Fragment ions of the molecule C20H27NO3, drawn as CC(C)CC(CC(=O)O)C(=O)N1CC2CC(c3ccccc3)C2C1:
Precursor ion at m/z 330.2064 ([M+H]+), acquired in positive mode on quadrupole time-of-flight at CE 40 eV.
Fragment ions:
strong (>30%): 91.055 117.070 129.070 157.102
medium (5-30%): 79.054 83.086 115.055 128.061 131.085 142.078 143.085 155.086 174.128 180.139 284.201
CCS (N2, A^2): 180.6
